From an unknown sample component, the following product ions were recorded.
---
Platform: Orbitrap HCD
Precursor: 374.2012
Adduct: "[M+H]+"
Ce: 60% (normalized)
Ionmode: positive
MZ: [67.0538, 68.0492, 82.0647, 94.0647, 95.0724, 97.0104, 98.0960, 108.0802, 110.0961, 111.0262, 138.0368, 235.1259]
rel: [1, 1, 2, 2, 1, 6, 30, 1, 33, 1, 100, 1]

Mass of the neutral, [M+H]+ basis: 374.2012 - 1.0073 = 373.1939 Da
formula_candidates=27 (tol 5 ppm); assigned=C19H27N5OS; error=+0.8 ppm; rdbe=9
Top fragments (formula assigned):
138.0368 C7H8NS+, loss of C12H20N4O
110.0961 C7H12N+, loss of C12H16N4OS
98.0960 C6H12N+, loss of C13H16N4OS
The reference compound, COc1nccnc1N(C)CC1CCN(Cc2nc3c(s2)CCC3)CC1, has the formula C19H27N5OS.
